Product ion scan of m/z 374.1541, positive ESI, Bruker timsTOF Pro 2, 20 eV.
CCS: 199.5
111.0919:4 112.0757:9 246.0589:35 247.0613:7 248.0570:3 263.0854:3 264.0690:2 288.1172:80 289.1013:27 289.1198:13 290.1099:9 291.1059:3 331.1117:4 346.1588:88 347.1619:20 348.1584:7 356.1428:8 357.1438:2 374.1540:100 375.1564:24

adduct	[M+H]+
formula	C19H23N3O3S
fragments	356.1428 C19H22N3O2S+, 346.1588 C18H24N3O2S+, 331.1117 C17H19N2O3S+, 290.1099 C15H18N2O2S+, 289.1013 C15H17N2O2S+, 288.1172 C15H18N3OS+, 246.0589 C13H12NO2S+, 112.0757 C6H10NO+
rdbe	10
smiles	CC(C)Oc1ccc(-c2nc(C(=O)N3CCNC(=O)C3(C)C)cs2)cc1
